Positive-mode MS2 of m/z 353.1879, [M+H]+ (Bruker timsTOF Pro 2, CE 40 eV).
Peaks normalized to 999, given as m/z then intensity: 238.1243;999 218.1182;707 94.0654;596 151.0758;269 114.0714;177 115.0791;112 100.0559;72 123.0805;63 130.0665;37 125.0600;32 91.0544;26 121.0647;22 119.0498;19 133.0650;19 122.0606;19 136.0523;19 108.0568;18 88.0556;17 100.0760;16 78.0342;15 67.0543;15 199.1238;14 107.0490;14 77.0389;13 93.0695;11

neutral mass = 352.1798
precursor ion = C18H26FN2O4+
fragments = 238.1243 C13H17FNO2+; 151.0758 C9H11O2+; 115.0791 C6H10FN+; 114.0714 C6H9FN+; 94.0654 C6H8N+
formula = C18H25FN2O4
rdbe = 7
groups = amide, methoxy, tertiary amine, benzene ring, morpholine, pyrrolidine
smiles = COc1cccc(OCCN2CC(F)CC2C(=O)N2CCOCC2)c1
